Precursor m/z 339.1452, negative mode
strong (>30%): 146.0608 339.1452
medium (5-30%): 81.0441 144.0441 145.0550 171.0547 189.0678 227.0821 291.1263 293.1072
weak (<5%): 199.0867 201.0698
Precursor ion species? [M-H]-
Neutral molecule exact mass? 340.1535
What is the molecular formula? C18H20N4O3
Canonical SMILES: Cn1ccnc1C1OCCC1NC(=O)c1ccc2c(c1)CCC(=O)N2
Name: N-[(2S,3S)-2-(1-methyl-1H-imidazol-2-yl)oxolan-3-yl]-2-oxo-1,2,3,4-tetrahydroquinoline-6-carboxamide
Which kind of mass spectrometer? Bruker timsTOF Pro 2
Which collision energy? 40 eV
Collision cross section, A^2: 196.5
